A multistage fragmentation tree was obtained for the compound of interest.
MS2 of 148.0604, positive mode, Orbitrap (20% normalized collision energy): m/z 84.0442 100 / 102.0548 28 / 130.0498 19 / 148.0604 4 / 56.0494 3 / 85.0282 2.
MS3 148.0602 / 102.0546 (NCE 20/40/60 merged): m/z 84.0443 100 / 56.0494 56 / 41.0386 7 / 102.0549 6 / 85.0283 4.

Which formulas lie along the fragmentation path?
C5H10NO4+, minus CH2O2 gives C4H8NO2+
Which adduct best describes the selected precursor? [M+H]+
What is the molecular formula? C5H9NO4
Predicted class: Carboxylic acids and derivatives / Amino acids, peptides, and analogues
In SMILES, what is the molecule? NC(CCC(=O)O)C(=O)O
